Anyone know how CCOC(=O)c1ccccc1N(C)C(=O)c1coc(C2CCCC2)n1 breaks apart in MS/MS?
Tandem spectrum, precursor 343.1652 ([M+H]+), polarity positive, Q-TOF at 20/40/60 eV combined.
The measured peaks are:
strong (>30%): 164.0715 [C9H10NO2+] 201.0668 [C11H9N2O2+] 269.1292 [C16H17N2O2+] 297.1240 [C17H17N2O3+] 343.1653 [C19H23N2O4+]
medium (5-30%): 81.0704 96.0084 [C4H2NO2+] 134.0608 [C8H8NO+] 136.0767 [C8H10NO+] 161.0721 [C9H9N2O+]
Ion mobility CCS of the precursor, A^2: 179.9
